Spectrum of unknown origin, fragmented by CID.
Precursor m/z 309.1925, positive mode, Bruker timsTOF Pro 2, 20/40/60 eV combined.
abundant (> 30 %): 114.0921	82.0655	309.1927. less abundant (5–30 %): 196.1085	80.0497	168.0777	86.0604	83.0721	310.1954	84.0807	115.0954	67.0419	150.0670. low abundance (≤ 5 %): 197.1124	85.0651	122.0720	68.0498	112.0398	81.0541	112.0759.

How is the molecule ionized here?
[M+H]+
Suggest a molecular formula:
C15H24N4O3
Any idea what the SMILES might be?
CCOC(=O)c1cnc(N(C)C2CCN(OC)CC2)nc1C
Common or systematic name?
ethyl 2-[(1-methoxypiperidin-4-yl)(methyl)amino]-4-methylpyrimidine-5-carboxylate
